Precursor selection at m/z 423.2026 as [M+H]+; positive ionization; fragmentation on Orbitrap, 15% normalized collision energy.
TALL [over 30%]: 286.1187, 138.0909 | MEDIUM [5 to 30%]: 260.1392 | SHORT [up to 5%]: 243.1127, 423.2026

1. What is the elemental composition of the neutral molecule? C23H26N4O4
2. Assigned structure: CCOc1ccc(-c2ccc(=O)n(CCNC(=O)Nc3cc(C)ccc3OC)n2)cc1
